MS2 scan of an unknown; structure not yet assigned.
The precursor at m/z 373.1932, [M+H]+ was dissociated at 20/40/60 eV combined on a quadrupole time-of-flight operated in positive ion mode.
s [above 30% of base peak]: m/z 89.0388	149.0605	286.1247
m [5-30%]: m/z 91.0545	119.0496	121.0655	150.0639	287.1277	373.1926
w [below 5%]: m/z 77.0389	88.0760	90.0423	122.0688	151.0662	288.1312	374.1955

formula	C21H25FN2O3
smiles	COCc1cccc(C(=O)NCC(c2cccc(F)c2)N2CCOCC2)c1
